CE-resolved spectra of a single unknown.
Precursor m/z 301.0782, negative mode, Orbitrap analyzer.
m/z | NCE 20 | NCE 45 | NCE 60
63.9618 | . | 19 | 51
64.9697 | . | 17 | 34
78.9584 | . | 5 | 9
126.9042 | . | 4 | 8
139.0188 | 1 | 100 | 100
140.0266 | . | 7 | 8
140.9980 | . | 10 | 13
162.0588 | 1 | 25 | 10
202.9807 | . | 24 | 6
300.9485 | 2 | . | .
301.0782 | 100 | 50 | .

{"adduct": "[M-H]-", "fragments": "202.9807 C7H6ClNO2S-, 162.0588 C6H12NO2S-, 64.9697 HO2S-, 63.9618 O2S-", "formula": "C13H19ClN2O2S", "name": "N-(5-chloro-2-methylphenyl)-1-azepanesulfonamide", "smiles": "Cc1ccc(Cl)cc1NS(=O)(=O)N1CCCCCC1"}
